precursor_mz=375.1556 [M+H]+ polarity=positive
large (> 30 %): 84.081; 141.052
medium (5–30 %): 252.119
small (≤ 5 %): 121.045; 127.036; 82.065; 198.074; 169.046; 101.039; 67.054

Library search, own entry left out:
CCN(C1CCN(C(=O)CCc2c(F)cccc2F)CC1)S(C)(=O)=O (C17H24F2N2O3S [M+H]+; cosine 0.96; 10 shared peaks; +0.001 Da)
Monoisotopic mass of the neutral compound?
374.1476
Molecular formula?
C17H24F2N2O3S
SMILES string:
CCS(=O)(=O)N(C)C1CCN(C(=O)CCc2c(F)cccc2F)CC1
Proper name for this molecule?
N-{1-[3-(2,6-difluorophenyl)propanoyl]piperidin-4-yl}-N-methylethane-1-sulfonamide
Instrument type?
Bruker timsTOF Pro 2
Which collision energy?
40 eV
Collision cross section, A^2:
180.3
